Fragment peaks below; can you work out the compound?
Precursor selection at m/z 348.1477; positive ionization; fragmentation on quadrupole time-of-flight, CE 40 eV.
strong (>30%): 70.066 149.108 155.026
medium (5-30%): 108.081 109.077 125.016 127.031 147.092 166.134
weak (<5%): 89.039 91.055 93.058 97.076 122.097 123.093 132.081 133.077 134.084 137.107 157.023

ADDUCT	[M+H]+
FORMULA	C18H22ClN3O2
SMILES	COc1cccc(Cl)c1CC(=O)N1CCCC1c1cnn(C)c1C
